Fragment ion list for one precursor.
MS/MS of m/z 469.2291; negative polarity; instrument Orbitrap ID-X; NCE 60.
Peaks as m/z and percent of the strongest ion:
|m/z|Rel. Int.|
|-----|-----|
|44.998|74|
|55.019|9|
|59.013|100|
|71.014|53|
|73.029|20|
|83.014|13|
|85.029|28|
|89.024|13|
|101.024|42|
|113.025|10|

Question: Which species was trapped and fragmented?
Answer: [M+HCOO]-
Question: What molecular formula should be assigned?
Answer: C19H36O10
Question: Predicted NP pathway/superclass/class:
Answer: Fatty acids > Fatty acyl glycosides > Fatty acyl glycosides of mono- and disaccharides
Question: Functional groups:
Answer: alcohol; glycoside; long alkyl chain
Question: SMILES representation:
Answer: CCCCCCCCOC1OC(COC2OCC(O)C(O)C2O)C(O)C(O)C1O
Question: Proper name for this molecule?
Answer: (2R,3R,4S,5S,6R)-2-octoxy-6-[[(2S,3R,4S,5R)-3,4,5-trihydroxyoxan-2-yl]oxymethyl]oxane-3,4,5-triol
